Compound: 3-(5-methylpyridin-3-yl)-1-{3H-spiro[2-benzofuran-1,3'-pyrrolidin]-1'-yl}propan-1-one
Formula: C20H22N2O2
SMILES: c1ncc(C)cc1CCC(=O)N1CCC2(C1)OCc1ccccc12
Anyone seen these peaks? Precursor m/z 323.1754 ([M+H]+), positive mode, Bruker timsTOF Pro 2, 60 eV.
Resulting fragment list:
mzs: [120.0814,129.0705,143.0738,148.0766,106.0660,128.0627,158.0970,91.0551,107.0734,77.0395,115.0550]
intensities: [100,75,52,44,44,37,29,26,25,25,22]
label: ["C8H10N+","C10H9+","C10H9N+","C9H10NO+","C7H8N+","C10H8+","C11H12N+","C7H7+","C7H9N+","C6H5+","C9H7+"]
